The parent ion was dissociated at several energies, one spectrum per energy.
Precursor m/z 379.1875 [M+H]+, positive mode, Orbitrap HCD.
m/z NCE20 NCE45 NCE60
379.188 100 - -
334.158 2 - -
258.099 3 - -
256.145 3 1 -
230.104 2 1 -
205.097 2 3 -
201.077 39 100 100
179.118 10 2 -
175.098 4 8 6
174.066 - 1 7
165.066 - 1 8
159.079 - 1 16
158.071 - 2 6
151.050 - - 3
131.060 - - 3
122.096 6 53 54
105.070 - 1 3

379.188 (C20H23N6O2+) rules the low-energy spectrum, and 201.077 (C10H9N4O+) rules the high-energy one.
Determine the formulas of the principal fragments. 201.077 C10H9N4O+, 179.118 C10H15N2O+, 159.079 C9H9N3+, 122.096 C8H12N+
Assigned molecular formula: C20H22N6O2
Inferred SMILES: c1ccc(C)c(NC(=O)CNC(=O)NCc2ccnc(-n3ccnc3)c2)c1C
